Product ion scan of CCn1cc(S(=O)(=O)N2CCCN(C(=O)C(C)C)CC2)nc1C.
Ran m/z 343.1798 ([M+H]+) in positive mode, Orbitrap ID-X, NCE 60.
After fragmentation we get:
43.0541 : 11.1 = C3H7+
44.0493 : 11.2 = C2H6N+
56.0492 : 26.0 = C3H6N+
58.0649 : 9.4 = C3H8N+
70.0648 : 10.7 = C4H8N+
83.0599 : 12.5 = C4H7N2+
99.0913 : 21.2 = C5H11N2+
111.0913 : 100.0 = C6H11N2+
117.0570 : 16.7
132.0803 : 25.2
163.0530 : 9.6 = C5H11N2O2S+
191.0481 : 24.6 = C6H11N2O3S+
